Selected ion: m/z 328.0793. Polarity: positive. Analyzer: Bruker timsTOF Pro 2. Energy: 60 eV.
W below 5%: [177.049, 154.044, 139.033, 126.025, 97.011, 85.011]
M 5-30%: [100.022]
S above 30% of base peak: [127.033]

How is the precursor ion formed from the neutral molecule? [M+H]+. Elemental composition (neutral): C13H17N3O3S2. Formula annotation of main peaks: 127.033 C5H7N2S+; 100.022 C4H6NS+. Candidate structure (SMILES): O=C(Nc1nc2c(s1)CN(S(=O)(=O)C1CC1)CC2)C1CC1.
